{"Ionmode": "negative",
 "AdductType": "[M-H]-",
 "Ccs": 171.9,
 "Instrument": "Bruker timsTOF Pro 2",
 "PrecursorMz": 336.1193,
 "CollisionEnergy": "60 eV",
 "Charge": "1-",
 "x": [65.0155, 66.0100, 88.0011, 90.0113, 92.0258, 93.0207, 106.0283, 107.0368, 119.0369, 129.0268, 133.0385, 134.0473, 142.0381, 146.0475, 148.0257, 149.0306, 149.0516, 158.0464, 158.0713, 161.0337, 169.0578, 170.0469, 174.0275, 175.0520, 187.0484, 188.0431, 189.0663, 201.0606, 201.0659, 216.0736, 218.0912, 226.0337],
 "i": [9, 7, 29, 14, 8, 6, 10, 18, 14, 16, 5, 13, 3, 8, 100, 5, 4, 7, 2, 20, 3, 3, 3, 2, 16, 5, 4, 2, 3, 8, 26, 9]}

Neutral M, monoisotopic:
337.1263
Possible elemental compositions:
C12H23ClF3NO4 (-0.6 ppm), C14H14F3N7 (+0.9 ppm), C13H21F2N3O3S (-1.8 ppm), C12H20FN3O7 (-5.8 ppm); 59 CHNOPSFCl formulas within 10 ppm
What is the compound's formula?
C14H14F3N7
What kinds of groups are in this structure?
piperidine, imidazole, trifluoromethyl
Canonical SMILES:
FC(F)(F)c1cnc(C2CCCN(c3cncc4nncn34)C2)[nH]1
